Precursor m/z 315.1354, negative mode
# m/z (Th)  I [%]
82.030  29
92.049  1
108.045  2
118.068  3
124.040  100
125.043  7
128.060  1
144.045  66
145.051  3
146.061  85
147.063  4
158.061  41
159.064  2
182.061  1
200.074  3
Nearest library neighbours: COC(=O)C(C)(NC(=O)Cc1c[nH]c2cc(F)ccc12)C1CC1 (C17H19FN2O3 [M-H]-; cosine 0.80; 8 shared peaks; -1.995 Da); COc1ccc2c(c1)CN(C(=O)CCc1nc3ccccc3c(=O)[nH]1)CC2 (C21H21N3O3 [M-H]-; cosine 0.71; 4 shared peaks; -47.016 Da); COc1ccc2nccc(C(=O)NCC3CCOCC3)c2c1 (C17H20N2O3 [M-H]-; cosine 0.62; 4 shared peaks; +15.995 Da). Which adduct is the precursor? [M-H]-. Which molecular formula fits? C17H20N2O4. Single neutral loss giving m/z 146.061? C8H11NO3. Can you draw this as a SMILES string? C(CC(=O)NC1(C(=O)OC)CC1)C1Cc2ccccc2NC1=O. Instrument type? Bruker timsTOF Pro 2. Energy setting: 40 eV. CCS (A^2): 177.0.
